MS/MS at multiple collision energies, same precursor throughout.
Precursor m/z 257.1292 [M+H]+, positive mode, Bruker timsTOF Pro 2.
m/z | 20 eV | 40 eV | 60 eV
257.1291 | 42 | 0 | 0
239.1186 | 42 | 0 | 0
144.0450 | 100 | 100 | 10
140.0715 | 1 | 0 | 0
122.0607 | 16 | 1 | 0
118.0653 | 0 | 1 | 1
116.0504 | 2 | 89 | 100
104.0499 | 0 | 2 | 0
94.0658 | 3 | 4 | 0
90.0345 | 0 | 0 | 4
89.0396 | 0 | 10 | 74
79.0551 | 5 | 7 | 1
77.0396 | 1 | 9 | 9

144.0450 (C9H6NO+) is most intense at low collision energy but is overtaken by 116.0504 (C8H6N+) at high collision energy.
{"fragments": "239.1186 C15H15N2O+; 144.0450 C9H6NO+; 122.0607 C7H8NO+; 116.0504 C8H6N+", "formula": "C15H16N2O2", "name": "5-(indolizine-2-carbonyl)-5-azaspiro[2.4]heptan-7-ol", "smiles": "O=C(c1cc2ccccn2c1)N1CC(O)C2(CC2)C1"}
